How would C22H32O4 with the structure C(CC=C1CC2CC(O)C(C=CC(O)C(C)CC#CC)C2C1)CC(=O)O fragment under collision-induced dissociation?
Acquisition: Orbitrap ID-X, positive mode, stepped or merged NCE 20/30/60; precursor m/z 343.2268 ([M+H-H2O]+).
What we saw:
x = [91.054,105.069,79.054,325.216,93.070,121.101,159.117,131.085,343.226,119.085,117.069,129.069];
ab = [1000,950,644,631,617,596,567,488,488,474,456,451];
